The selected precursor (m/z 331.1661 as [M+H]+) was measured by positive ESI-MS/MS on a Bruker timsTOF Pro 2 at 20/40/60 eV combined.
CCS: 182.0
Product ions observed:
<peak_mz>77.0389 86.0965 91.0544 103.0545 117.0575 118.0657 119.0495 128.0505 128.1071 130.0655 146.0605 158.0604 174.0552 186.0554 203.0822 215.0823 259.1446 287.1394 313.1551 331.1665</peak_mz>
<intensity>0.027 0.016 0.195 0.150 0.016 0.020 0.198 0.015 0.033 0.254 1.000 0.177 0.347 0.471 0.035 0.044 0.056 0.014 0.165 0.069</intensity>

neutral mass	330.1580
precursor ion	C18H23N2O4+
fragments	186.0554 C11H8NO2+, 174.0552 C10H8NO2+, 146.0605 C9H8NO+, 130.0655 C9H8N+, 91.0544 C7H7+
diagnostic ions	77.0389 = phenyl
formula	C18H22N2O4
rdbe	9
groups	amide; alcohol; benzene ring
smiles	Cc1ccc(-c2ocnc2C(=O)NCC(O)C2CCOCC2)cc1
name	N-[2-hydroxy-2-(oxan-4-yl)ethyl]-5-(4-methylphenyl)-1,3-oxazole-4-carboxamide
